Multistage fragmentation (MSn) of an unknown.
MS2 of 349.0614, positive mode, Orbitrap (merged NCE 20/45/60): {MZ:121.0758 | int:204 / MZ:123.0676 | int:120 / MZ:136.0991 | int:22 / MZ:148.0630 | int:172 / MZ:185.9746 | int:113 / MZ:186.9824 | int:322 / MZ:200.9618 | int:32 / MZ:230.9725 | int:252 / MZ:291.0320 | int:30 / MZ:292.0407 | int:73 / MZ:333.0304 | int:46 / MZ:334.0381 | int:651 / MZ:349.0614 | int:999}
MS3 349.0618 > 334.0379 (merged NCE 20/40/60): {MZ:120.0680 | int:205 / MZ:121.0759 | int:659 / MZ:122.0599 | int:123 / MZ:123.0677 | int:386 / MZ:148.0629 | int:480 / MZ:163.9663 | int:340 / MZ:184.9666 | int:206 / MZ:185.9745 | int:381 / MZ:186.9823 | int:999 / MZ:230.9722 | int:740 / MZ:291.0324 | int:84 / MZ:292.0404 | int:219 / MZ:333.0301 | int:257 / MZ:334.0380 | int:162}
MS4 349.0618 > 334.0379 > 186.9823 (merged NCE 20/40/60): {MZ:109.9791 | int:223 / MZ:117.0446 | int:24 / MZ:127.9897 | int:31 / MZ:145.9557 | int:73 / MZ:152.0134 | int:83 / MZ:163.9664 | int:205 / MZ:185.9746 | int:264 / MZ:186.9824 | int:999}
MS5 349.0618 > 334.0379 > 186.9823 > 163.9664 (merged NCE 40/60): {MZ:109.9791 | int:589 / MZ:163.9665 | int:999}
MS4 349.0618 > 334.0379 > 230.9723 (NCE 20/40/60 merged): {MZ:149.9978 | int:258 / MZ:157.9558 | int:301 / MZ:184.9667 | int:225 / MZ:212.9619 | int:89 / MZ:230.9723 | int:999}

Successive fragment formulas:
C16H15Cl2N4O+ -(CH3)-> C15H12Cl2N4O+ -(C8H7N2O)-> C7H5Cl2N2+
Adduct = [M+H]+
Formula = C16H14Cl2N4O
Smiles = CN(C)c1ccc(NC(=O)c2cn3cc(Cl)cc(Cl)c3n2)cc1
